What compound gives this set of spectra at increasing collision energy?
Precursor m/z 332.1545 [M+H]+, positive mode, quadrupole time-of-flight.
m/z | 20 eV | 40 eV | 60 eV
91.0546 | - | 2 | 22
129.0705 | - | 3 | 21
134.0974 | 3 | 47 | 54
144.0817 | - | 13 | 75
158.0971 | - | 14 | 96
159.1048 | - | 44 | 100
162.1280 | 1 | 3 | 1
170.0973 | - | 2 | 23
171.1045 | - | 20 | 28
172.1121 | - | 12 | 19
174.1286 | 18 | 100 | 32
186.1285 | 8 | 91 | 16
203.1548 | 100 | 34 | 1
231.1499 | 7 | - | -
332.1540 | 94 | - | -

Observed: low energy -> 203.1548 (C13H19N2+) base peak; high energy -> 159.1048 (C11H13N+) base peak.
1. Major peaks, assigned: 203.1548 C13H19N2+; 186.1285 C13H16N+; 174.1286 C12H16N+; 172.1121 C12H14N+; 171.1045 C12H13N+; 170.0973 C12H12N+; 159.1048 C11H13N+; 158.0971 C11H12N+
2. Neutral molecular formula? C16H21N5OS
3. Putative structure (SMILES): CN(C)c1cccc(C2CCCN2CC(=O)Nc2nncs2)c1
